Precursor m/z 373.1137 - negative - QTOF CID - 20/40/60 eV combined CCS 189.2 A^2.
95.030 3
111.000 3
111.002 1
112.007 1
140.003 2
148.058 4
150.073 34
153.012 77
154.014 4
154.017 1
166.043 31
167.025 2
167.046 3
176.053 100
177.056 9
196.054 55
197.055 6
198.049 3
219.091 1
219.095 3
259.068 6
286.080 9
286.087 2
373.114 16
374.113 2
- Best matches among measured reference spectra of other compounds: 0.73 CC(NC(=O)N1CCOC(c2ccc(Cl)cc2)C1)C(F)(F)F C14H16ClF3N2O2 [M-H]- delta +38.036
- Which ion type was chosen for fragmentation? [M-H]-
- Candidate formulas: C9H21F2N8O2PS (-1.1 ppm), C20H20ClFN2O2 (+3.3 ppm), C13H25ClFN2O5P (+9.7 ppm), C18H19ClF4N2 (+9.9 ppm); 118 CHNOPSFCl formulas within 10 ppm
- Anyone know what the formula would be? C20H20ClFN2O2
- Assign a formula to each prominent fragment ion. 196.054 C10H11ClNO-, 176.053 C10H7FNO-, 166.043 C9H9ClN-, 150.073 C9H9FN-, 148.058 C9H7FN-
- 2D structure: O=C(NC1CC1c1cccc(F)c1)N1CCOC(c2ccc(Cl)cc2)C1
